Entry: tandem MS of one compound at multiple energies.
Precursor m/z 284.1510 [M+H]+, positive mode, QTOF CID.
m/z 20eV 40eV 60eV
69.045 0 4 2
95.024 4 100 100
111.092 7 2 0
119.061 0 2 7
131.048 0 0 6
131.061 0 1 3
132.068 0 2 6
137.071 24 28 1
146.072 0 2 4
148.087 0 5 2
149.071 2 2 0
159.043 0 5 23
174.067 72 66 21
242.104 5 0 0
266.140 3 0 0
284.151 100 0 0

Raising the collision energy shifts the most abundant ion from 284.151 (C15H18N5O+) to 95.024 (C4H3N2O+).
Key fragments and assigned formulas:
174.067 C9H8N3O+; 159.043 C8H5N3O+; 137.071 C7H9N2O+; 95.024 C4H3N2O+
Formula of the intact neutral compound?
C15H17N5O
Output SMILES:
CCCn1nccc1C(=O)Nc1nc2ccccc2n1C
Compound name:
N-(1-methyl-1H-1,3-benzodiazol-2-yl)-1-propyl-1H-pyrazole-5-carboxamide
